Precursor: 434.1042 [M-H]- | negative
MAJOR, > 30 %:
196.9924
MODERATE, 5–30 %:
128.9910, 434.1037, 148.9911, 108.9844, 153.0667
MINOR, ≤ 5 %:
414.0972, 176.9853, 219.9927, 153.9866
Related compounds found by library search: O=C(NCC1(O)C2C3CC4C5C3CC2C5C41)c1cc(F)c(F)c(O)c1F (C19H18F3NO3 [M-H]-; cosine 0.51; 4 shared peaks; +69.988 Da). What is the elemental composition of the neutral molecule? C19H19ClFN5O4. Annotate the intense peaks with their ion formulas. 414.0972 C19H17ClN5O4-, 196.9924 C8H3ClFN2O-, 176.9853 C8H2ClN2O-, 153.0667 C7H9N2O2-, 148.9911 C7H2ClN2-, 128.9910 C6H3ClF-, 108.9844 C6H2Cl-. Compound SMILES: c1c(Cl)ccc(-c2nc(CNC(=O)CCN3C(=O)NC4(CCCC4)C3=O)no2)c1F. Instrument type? Bruker timsTOF Pro 2. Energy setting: 20/40/60 eV combined. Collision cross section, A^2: 217.1.
